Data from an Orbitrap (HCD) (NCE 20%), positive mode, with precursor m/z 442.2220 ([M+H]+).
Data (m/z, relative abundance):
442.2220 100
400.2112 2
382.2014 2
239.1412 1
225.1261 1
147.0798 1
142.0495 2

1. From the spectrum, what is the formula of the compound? C25H31NO6
2. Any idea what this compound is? Deflazacort
3. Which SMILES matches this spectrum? CC(=O)OCC(=O)C12N=C(C)OC1CC1C3CCC4=CC(=O)C=CC4(C)C3C(O)CC12C
